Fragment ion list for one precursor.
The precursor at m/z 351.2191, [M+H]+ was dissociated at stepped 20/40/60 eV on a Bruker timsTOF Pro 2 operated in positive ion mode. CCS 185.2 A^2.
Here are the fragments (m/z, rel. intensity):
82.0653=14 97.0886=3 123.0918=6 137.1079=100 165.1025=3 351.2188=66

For [M+H]+ the neutral molecule weighs 351.2191 - 1.0073 = 350.2118.
Mass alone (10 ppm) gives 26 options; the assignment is C21H26N4O, error +3.3 ppm, RDBE 11.
Fragment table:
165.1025 C9H13N2O+, loss of C12H14N2
137.1079 C8H13N2+, loss of C13H14N2O
123.0918 C7H11N2+, loss of C14H16N2O
97.0886 C6H11N+, loss of C15H16N3O
82.0653 C5H8N+, loss of C16H19N3O
Q: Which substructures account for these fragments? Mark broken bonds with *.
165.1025 *C(=O)C(C)c1c(C)nn(C)c1C
137.1079 *C(C)c1c(C)nn(C)c1C
Identified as Cc1nn(C)c(C)c1C(C)C(=O)N1CCCC1C(C#N)c1ccccc1 (molecular formula C21H26N4O).
